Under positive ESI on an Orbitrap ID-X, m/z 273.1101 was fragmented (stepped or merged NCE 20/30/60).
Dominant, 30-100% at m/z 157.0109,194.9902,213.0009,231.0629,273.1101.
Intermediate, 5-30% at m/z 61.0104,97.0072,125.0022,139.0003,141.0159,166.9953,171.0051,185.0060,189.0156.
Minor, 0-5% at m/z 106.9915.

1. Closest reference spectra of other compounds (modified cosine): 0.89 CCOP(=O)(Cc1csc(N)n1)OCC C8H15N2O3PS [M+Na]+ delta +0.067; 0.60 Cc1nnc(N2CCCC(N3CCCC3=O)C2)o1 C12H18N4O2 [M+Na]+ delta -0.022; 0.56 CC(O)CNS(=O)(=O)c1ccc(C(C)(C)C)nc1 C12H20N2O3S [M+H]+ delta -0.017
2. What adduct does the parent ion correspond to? [M+Na]+
3. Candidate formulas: C7H18N6O2S (-1.3 ppm), C14H18O4 (+1.5 ppm), C12H20F2OS (+2.3 ppm), C7H15F5N4 (-3.2 ppm), C9H19ClN4O2 (+4.9 ppm); 7 CHNOPSFCl formulas within 5 ppm
4. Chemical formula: C14H18O4
5. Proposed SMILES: CC(C)OC(=O)c1ccccc1C(=O)OC(C)C
6. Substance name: Diisopropyl phthalate
